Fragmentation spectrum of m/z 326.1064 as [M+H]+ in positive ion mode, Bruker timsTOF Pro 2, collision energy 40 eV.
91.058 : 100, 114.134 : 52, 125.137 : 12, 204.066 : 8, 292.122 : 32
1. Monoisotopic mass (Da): 325.0984
2. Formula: C15H19NO5S
3. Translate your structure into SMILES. O=C(O)C(NS(=O)(=O)C1CC1c1ccccc1)C1CCCO1
4. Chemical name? rac-2-(oxolan-2-yl)-2-[(1R,2S)-2-phenylcyclopropanesulfonamido]acetic acid
